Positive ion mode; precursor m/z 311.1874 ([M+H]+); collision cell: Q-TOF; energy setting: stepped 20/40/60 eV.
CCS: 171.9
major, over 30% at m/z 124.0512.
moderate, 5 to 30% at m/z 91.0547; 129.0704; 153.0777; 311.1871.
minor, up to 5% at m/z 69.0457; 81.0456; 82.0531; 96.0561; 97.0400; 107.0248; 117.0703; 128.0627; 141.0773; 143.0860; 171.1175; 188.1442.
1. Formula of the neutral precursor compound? C18H22N4O
2. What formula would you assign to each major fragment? 171.1175 C13H15+, 153.0777 C6H9N4O+, 141.0773 C5H9N4O+, 129.0704 C10H9+, 124.0512 C5H6N3O+, 96.0561 C4H6N3+, 91.0547 C7H7+, 81.0456 C4H5N2+
3. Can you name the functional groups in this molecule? urea; benzene ring; pyrazole
4. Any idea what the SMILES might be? Cn1cc(NC(=O)N2CC3CCCCC32c2ccccc2)cn1
